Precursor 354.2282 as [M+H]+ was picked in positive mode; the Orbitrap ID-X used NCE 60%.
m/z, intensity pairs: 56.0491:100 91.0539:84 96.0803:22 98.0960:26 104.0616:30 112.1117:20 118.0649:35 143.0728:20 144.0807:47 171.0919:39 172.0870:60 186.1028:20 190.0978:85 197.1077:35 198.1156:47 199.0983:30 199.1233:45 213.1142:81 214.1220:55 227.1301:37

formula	C20H27N5O
smiles	CC1CCCCN1C(=O)CN1CCn2c(Cc3ccccc3)nnc2C1
